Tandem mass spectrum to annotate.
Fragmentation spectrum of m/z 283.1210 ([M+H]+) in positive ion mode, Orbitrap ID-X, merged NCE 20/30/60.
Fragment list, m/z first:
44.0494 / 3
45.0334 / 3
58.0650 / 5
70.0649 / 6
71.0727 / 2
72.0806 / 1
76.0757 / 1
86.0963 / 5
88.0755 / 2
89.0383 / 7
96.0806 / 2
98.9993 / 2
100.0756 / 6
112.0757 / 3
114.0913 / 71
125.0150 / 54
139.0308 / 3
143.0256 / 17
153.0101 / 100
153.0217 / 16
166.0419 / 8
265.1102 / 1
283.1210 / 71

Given [M+H]+, one obtains M = 283.1210 - 1.0073 = 282.1137 Da.
My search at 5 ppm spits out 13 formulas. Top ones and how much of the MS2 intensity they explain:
C14H19ClN2O2 +0.8 ppm, 100%
C9H16F2N4O4 -0.8 ppm, 42%
C13H19N2O3P +1.4 ppm, 95%
C12H15FN4O3 +3.2 ppm, 44%
C8H14N10S +4.8 ppm, 46%
Top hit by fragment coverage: C14H19ClN2O2 [+0.8 ppm, RDBE 6]
The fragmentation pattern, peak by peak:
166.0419 C9H9ClN+, loss of C5H11NO2
153.0101 C8H6ClO+, loss of C6H14N2O
125.0150 C7H6Cl+, loss of C7H14N2O2; chlorobenzyl
114.0913 C6H12NO+, loss of C8H8ClNO
100.0756 C5H10NO+, loss of C9H10ClNO; methylene-morpholinium
89.0383 C7H5+, loss of C7H15ClN2O2
86.0963 C5H12N+, loss of C9H8ClNO2
70.0649 C4H8N+, loss of C10H12ClNO2
58.0650 C3H8N+, loss of C11H12ClNO2
Fragment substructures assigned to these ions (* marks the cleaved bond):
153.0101 *C(=O)c1ccc(C)c(Cl)c1
125.0150 *c1ccc(C)c(Cl)c1
114.0913 *CC1CN(C)CCO1
100.0756 *C1CN(C)CCO1
Annotation: C(=O)(NCC1CN(C)CCO1)c1ccc(C)c(Cl)c1, C14H19ClN2O2
